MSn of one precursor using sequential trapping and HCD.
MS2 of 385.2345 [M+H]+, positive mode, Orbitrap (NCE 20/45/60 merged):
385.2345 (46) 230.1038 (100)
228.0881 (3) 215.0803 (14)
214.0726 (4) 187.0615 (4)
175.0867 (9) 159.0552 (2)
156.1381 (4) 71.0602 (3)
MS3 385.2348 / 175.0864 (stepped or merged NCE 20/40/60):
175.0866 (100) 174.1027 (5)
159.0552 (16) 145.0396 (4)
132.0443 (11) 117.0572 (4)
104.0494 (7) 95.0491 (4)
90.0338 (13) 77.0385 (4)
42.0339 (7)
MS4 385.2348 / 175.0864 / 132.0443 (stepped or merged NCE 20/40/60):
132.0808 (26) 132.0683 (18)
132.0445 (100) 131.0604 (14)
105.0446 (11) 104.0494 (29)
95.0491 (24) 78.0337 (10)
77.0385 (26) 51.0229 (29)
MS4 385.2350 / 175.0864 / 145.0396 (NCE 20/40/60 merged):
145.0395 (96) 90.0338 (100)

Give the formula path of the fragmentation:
C20H29N6O2+, minus C10H18N4O gives C10H11N2O+, minus C2H5N gives C8H6NO+
C20H29N6O2+, minus C10H18N4O gives C10H11N2O+, minus C2H6 gives C8H5N2O+
Q: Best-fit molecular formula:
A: C20H28N6O2
Q: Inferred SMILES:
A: CN(C)c1ncn(-c2cccc(NC(=O)N3CCC(C4CCOCC4)C3)c2)n1
